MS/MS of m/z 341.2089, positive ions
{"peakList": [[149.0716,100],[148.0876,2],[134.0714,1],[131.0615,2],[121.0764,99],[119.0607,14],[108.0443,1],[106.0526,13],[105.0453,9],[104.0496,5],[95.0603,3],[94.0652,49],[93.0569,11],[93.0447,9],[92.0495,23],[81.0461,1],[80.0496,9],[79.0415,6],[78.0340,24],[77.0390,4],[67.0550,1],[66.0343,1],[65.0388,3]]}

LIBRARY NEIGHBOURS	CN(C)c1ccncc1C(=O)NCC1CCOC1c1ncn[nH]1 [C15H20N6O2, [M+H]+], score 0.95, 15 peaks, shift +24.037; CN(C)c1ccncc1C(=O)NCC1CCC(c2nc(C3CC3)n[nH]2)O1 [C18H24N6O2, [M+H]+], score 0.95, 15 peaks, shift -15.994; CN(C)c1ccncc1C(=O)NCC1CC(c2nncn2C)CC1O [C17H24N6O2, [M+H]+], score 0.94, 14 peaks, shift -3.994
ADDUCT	[M+H]+
NEUTRAL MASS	340.2012
CANDIDATE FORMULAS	C18H24N6O (+1.4 ppm), C16H34FO2PS (+4.4 ppm), C14H32N2O5S (-4.6 ppm); 35 CHNOPSFCl formulas within 10 ppm
FORMULA	C18H24N6O
SMILES	Cc1ccc(N2CCCN(C(=O)c3cnccc3N(C)C)CC2)nn1
INSTRUMENT	Bruker timsTOF Pro 2
COLLISION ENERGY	60 eV
CCS	175.7
